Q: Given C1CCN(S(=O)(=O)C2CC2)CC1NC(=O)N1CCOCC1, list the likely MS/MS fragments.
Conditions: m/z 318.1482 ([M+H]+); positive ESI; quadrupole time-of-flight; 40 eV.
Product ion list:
- LARGE: 70.0294 [C3H4NO+]	88.0763 [C4H10NO+]	114.0555 [C5H8NO2+]
- MEDIUM: 70.0659 [C4H8N+]	82.0659 [C5H8N+]	124.1126	134.0274 [C4H8NO2S+]	188.0745 [C8H14NO2S+]
- SMALL: 83.0728 [C5H9N+]	84.0813 [C5H10N+]	96.0811 [C6H10N+]	105.0008 [C3H5O2S+]
CCS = 170.0
